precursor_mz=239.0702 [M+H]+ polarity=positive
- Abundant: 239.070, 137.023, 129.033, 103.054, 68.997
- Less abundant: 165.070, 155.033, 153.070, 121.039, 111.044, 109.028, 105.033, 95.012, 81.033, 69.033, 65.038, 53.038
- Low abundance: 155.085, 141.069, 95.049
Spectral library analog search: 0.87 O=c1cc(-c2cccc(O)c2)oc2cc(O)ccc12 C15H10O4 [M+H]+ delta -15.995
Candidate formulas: C15H10O3 (-0.3 ppm), C13H12F2S (+0.6 ppm), C8H16ClN2O2P (-3.6 ppm); 12 CHNOPSFCl formulas within 5 ppm
Determine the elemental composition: C15H10O3
Any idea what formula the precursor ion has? C15H11O3+
IHD? 11
Superclass/class: Phenylpropanoids and polyketides > Flavonoids
Proposed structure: O=c1cc(-c2ccccc2)oc2cc(O)ccc12
Identify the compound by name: 7-Hydroxyflavone
Which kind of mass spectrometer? Orbitrap ID-X
Collision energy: NCE 60
